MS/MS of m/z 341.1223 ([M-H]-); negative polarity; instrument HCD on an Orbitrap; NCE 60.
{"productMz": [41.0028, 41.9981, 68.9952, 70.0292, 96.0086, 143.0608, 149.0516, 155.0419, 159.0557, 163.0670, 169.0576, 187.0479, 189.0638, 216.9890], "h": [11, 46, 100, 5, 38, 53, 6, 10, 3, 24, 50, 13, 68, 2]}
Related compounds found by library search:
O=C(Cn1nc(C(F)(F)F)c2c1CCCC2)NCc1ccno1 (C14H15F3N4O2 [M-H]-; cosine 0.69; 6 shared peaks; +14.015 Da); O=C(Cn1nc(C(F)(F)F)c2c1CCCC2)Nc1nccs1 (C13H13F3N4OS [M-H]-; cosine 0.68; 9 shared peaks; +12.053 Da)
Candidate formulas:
C12H21ClF6N2 (-0.5 ppm), C15H25F3OS2 (-0.9 ppm), C15H17F3N4O2 (-2.3 ppm), C12H18N6O6 (+2.3 ppm), C12H26N2O5S2 (+3.7 ppm); 36 CHNOPSFCl formulas within 5 ppm
Elemental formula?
C15H17F3N4O2
Determine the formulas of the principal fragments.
189.0638 C8H8F3N2-, 169.0576 C8H7F2N2-, 143.0608 C9H7N2-, 68.9952 CF3-, 41.9981 CNO-
Write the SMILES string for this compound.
Cc1cc(CNC(=O)Cn2nc(C(F)(F)F)c3c2CCCC3)on1
